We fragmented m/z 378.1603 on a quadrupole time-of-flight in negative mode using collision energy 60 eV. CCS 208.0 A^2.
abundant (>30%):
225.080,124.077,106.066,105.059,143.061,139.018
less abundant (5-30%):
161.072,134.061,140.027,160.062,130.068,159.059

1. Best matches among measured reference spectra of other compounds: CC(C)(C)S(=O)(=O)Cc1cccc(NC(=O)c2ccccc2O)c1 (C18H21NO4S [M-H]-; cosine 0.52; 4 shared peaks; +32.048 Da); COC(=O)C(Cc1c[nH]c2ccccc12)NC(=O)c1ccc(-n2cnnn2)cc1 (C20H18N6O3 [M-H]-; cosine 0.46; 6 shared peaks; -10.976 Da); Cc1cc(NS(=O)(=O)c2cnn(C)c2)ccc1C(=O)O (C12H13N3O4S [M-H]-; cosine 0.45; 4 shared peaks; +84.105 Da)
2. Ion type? [M-H]-
3. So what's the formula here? C19H26ClN3O3
4. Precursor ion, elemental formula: C19H25ClN3O3-
5. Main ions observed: 225.080 C11H14ClN2O-; 124.077 C7H10NO-; 106.066 C7H8N-
6. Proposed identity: N-{4-chloro-3-[(morpholin-4-yl)methyl]phenyl}-4-(cyclopropylformamido)butanamide
7. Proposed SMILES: O1CCN(Cc2cc(NC(=O)CCCNC(=O)C3CC3)ccc2Cl)CC1
